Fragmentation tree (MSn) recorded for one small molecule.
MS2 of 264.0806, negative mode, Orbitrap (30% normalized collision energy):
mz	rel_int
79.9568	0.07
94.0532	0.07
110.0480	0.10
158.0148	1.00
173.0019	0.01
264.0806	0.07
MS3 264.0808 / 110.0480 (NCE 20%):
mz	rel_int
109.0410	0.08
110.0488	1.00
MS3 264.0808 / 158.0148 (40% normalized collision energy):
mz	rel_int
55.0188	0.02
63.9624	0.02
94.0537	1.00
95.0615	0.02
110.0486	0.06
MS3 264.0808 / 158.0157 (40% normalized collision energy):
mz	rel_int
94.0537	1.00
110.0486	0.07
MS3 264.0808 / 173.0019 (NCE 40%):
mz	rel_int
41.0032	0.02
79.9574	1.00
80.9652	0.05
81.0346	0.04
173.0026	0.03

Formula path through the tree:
C12H14N3O2S-, minus C7H8N gives C5H6N2O2S-
C12H14N3O2S-, minus C7H8N gives C5H6N2O2S-
Adduct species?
[M-H]-
What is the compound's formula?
C12H15N3O2S
Connectivity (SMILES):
Cc1n[nH]c(C)c1S(=O)(=O)N(C)c1ccccc1
